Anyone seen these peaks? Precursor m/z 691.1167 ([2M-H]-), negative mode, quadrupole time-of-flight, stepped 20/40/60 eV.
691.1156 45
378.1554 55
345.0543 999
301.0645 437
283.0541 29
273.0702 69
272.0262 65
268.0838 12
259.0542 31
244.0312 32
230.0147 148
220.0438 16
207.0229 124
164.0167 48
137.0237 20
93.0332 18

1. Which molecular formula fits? C16H14N2O5S
2. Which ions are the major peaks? 273.0702 C14H13N2O2S-; 164.0167 C8H6NOS-
3. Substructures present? carboxylic acid; amide; lactam; thioether; benzene ring; furan
4. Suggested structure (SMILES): Cc1oc(CNC(=O)c2ccc3c(c2)NC(=O)CS3)cc1C(=O)O
5. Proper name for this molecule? 2-methyl-5-{[(3-oxo-3,4-dihydro-2H-1,4-benzothiazin-6-yl)formamido]methyl}furan-3-carboxylic acid
